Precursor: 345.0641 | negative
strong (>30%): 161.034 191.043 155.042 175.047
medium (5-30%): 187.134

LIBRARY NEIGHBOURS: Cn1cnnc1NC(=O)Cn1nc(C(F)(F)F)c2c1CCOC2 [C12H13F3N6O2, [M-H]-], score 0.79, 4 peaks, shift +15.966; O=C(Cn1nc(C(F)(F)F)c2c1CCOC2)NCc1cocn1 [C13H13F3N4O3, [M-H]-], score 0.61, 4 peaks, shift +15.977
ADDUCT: [M-H]-
NEUTRAL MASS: 346.0711
FORMULA: C13H13F3N4O2S
SMILES: O=C(Cn1nc(C(F)(F)F)c2c1CCOC2)NCc1nccs1
INSTRUMENT: Bruker timsTOF Pro 2
COLLISION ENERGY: 40 eV
CCS: 185.3
